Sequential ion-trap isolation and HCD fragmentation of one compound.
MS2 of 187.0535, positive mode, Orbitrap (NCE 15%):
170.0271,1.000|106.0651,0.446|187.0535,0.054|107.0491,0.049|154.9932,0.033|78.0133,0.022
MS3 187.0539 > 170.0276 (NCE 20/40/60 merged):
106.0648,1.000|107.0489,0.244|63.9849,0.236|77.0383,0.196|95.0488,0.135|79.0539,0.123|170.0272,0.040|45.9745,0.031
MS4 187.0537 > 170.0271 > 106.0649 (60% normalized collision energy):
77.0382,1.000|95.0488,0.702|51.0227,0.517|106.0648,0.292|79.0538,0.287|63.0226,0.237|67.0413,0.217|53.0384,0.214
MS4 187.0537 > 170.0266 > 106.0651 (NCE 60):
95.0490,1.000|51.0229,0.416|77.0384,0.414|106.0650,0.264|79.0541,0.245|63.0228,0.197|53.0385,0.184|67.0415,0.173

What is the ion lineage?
C7H11N2O2S+ -(H3N)-> C7H8NO2S+ -(O2S)-> C7H8N+
C7H11N2O2S+ -(H3N)-> C7H8NO2S+ -(O2S)-> C7H8N+
- How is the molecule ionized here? [M+H]+
- Deduce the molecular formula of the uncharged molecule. C7H10N2O2S
- Class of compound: Benzenesulfonamides
- Compound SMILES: NCc1ccc(S(N)(=O)=O)cc1
- Common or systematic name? mafenide
